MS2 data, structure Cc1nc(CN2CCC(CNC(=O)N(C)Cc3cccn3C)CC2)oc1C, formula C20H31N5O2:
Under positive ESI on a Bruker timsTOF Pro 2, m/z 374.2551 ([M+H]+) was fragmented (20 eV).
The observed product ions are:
94.0657:100[C6H8N+] 110.0605:3[C6H8NO+] 153.1027:2[C8H13N2O+] 248.1400:4[C13H18N3O2+] 250.1555:67[C13H20N3O2+] 279.1825:11[C14H23N4O2+]
CCS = 193.0
